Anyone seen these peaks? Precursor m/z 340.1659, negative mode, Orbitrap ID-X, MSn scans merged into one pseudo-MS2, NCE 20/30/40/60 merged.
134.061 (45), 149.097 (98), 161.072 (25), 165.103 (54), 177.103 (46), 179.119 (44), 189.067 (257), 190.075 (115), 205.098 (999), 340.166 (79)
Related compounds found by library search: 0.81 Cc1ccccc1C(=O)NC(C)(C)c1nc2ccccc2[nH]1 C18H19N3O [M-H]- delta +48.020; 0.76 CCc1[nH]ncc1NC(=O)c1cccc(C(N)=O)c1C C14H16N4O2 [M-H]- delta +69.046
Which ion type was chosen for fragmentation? [M-H]-
What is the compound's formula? C19H23N3O3
Major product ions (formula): 205.098 C11H13N2O2-, 190.075 C10H10N2O2-, 189.067 C10H9N2O2-, 179.119 C10H15N2O-, 177.103 C10H13N2O-, 165.103 C9H13N2O-, 134.061 C8H8NO-
Report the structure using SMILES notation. CC(=O)c1cccc(NC(=O)Cn2c(C)nc(C(C)(C)C)cc2=O)c1
